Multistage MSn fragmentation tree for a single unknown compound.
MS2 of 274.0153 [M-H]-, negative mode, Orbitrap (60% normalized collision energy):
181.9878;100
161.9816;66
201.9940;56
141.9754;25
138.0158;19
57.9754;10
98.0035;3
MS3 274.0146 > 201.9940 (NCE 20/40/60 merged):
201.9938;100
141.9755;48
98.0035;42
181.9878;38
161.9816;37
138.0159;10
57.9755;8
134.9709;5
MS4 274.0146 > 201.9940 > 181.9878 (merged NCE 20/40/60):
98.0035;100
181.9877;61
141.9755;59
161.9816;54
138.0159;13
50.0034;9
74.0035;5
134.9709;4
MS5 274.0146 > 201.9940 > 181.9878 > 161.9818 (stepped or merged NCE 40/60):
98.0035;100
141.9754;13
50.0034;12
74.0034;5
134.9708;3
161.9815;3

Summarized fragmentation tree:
C11H7F3NO2S- -(C3H4O2)-> C8H3F3NS- -(FH)-> C8H2F2NS- -(FH)-> C8HFNS-
Formula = C11H8F3NO2S
Smiles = O=C(O)CCc1nc2cc(C(F)(F)F)ccc2s1
